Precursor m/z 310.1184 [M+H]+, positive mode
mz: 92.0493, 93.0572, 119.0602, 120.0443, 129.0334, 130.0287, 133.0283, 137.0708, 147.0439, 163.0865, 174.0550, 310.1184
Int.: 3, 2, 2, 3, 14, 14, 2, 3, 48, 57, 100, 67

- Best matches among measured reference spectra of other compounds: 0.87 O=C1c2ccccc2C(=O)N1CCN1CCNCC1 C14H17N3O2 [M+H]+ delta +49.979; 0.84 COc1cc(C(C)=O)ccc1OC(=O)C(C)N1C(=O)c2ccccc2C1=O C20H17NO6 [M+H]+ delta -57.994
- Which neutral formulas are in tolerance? C17H15N3O3 (-0.7 ppm), C10H20F4NO3P (-1.8 ppm), C10H15N9OS (-2.9 ppm), C10H12FN9O2 (+4.3 ppm); 21 CHNOPSFCl formulas within 5 ppm
- What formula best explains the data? C17H15N3O3
- In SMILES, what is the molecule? O=C1c2ccccc2C(=O)N1CCn1nc(C2CC2)ccc1=O
- MS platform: Orbitrap ID-X
- CE: stepped or merged NCE 20/30/60
